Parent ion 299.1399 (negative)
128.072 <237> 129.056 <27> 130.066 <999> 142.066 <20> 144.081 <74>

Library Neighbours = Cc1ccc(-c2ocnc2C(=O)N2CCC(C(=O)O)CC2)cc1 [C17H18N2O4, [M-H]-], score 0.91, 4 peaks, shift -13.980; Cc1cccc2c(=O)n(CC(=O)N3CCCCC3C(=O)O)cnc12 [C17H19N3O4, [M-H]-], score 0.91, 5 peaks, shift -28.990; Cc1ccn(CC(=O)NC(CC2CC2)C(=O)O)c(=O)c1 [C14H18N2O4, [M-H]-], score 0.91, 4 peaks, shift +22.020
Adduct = [M-H]-
Formula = C17H20N2O3
Fragments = 144.081 C10H10N-; 130.066 C9H8N-; 128.072 C6H10NO2-
Smiles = Cc1cn(CC(=O)N2CCC(C(=O)O)CC2)c2ccccc12
Name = 1-[2-(3-methyl-1H-indol-1-yl)acetyl]piperidine-4-carboxylic acid
Instrument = Bruker timsTOF Pro 2
Collision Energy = 60 eV
Ccs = 195.0
